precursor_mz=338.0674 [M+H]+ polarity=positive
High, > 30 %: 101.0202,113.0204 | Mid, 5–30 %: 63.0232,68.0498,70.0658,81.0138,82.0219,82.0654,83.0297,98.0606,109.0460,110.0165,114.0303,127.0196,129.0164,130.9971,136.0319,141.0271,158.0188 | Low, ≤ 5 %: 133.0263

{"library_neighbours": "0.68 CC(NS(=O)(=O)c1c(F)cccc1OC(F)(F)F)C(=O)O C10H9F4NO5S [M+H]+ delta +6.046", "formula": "C13H14F3NO4S", "name": "4-[2-(difluoromethoxy)-5-fluorobenzenesulfonyl]-7-oxa-4-azaspiro[2.5]octane", "smiles": "O=S(=O)(c1cc(F)ccc1OC(F)F)N1CCOCC12CC2", "instrument": "Bruker timsTOF Pro 2", "collision_energy": "60 eV", "ccs": "159.9"}
